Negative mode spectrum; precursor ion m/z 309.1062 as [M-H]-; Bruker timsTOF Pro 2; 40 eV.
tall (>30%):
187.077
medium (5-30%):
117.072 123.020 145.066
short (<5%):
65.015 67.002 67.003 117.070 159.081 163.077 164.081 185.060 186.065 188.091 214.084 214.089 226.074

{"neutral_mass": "310.1129", "precursor_ion": "C15H15F2N2O3-", "fragments": "145.066 C10H9O-; 123.020 C5H3N2O2-", "formula": "C15H16F2N2O3", "groups": "amide; benzene ring", "smiles": "Cc1cccc(CCC(=O)Nc2c(OC(F)F)noc2C)c1"}
